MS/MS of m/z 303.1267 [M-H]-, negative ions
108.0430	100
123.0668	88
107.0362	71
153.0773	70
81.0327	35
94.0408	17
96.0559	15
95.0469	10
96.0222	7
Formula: C15H17FN4O2
Fragments: 153.0773 C6H9N4O-, 123.0668 C5H7N4-, 107.0362 C4H3N4-, 94.0408 C4H4N3-, 81.0327 C5H5O-
Rdbe: 9
Smiles: O=C(CCc1ccccc1F)N1CCOC(c2nc[nH]n2)C1
Instrument: Bruker timsTOF Pro 2
Collision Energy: 60 eV
Ccs: 179.1
